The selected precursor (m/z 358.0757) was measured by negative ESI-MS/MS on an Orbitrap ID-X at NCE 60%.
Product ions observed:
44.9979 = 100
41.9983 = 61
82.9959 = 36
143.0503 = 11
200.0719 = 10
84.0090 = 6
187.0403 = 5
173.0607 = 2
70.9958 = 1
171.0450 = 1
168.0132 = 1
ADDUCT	[M+HCOO]-
PRECURSOR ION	C18H16NO5S-
FORMULA	C17H15NO3S
SMILES	o1cccc1-c1ccc(C(O)CNC(=O)c2cccs2)cc1
